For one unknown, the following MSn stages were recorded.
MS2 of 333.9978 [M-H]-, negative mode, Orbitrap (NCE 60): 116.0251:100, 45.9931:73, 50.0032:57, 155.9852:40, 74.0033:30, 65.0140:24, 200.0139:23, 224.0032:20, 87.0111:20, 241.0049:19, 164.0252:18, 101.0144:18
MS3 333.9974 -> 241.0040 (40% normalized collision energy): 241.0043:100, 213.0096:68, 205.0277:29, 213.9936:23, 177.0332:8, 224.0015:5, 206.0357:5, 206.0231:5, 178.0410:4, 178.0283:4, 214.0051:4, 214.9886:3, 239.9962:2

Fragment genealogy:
C12H5ClN5O5- -(HN2O4)-> C12H4ClN3O-
- Neutral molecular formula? C12H6ClN5O5
- What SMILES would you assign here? O=[N+]([O-])c1cc(Nc2ccc3nonc3c2[N+](=O)[O-])ccc1Cl
- Assigned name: HIF-2alpha-IN-3
